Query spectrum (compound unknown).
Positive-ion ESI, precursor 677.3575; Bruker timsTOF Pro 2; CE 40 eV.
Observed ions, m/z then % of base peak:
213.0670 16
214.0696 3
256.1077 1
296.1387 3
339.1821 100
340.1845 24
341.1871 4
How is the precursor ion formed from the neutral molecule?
[2M+H]+
What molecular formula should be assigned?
C19H22N4O2
Elucidated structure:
O=C(c1cccc(-c2noc(C3CC3)n2)c1)N1CCN(C2CC2)CC1
